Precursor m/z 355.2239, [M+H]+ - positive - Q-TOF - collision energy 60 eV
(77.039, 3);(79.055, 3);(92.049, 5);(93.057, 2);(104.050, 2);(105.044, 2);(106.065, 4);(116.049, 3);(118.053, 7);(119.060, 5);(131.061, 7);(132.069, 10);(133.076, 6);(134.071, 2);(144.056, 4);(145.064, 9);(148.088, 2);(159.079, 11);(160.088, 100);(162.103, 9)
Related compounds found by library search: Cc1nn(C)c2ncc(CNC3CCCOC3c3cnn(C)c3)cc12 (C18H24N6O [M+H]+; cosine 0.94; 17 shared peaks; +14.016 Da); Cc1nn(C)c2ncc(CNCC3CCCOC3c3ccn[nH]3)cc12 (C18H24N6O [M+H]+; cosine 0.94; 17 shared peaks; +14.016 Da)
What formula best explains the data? C19H26N6O
Q: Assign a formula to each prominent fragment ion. 162.103 C9H12N3+, 160.088 C9H10N3+, 133.076 C8H9N2+, 132.069 C8H8N2+, 131.061 C8H7N2+, 119.060 C7H7N2+, 118.053 C7H6N2+, 92.049 C6H6N+
Loss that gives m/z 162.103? C10H15N3O
What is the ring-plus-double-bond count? 10
Propose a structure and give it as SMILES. C1COC(c2cnn(CC)c2)C(NCc2cnc3c(c2)c(C)nn3C)C1
